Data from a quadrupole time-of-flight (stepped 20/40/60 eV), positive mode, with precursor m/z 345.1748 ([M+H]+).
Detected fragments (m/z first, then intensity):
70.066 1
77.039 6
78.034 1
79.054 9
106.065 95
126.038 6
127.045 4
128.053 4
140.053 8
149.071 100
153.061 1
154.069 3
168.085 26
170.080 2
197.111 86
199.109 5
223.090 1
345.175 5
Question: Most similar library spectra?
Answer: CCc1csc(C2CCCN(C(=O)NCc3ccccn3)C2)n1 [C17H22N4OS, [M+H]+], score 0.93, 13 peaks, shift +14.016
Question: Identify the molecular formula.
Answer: C18H24N4OS
Question: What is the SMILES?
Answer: c1(C2CCCN(C(=O)NCc3ncccc3C)C2)nc(CC)cs1
